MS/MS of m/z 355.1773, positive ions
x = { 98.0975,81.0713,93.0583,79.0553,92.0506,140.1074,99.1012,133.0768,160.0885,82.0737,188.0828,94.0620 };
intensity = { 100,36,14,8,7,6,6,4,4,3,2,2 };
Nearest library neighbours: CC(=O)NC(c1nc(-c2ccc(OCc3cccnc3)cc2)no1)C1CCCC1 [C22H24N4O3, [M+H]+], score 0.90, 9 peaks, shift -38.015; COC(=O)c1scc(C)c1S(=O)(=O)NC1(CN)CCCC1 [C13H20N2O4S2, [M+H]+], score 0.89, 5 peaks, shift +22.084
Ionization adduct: [M+H]+
What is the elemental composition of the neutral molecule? C19H22N4O3
Top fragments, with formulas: 160.0885 C9H10N3+, 140.1074 C8H14NO+, 98.0975 C6H12N+, 93.0583 C6H7N+, 92.0506 C6H6N+, 81.0713 C6H9+, 79.0553 C6H7+
Structure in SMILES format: CC(=O)NC(C(=O)Nc1ccc(Oc2cnccn2)cc1)C1CCCC1
Instrument: Bruker timsTOF Pro 2
Energy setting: 60 eV
Collision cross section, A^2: 275.9
